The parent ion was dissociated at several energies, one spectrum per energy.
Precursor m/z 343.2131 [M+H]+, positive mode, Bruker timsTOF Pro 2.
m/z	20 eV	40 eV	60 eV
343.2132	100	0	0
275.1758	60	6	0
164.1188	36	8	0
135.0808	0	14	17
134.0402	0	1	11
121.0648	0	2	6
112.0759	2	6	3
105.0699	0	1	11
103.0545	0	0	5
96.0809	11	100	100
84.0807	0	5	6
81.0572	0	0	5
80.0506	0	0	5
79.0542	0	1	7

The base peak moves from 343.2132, C19H27N4O2+, at the lowest energy to 96.0809, C6H10N+, at the highest.
Suggest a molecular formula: C19H26N4O2
Give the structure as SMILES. COc1ccc(CCNC(=O)CN2CCCC2Cn2cccn2)cc1
